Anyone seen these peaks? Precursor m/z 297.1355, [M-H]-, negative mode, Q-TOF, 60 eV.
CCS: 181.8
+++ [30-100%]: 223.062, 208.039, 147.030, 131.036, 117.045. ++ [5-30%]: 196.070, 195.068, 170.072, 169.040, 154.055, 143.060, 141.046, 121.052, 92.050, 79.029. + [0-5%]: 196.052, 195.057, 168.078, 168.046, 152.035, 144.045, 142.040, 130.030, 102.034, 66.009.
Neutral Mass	298.1430
Candidate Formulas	C16H18N4O2 (-0.7 ppm), C8H20ClFN8O (-1.6 ppm), C13H24F2O3S (+4.5 ppm); 28 CHNOPSFCl formulas within 10 ppm
Formula	C16H18N4O2
Smiles	Cc1c(C#N)nn(-c2ccccc2)c1NC(=O)COC(C)C
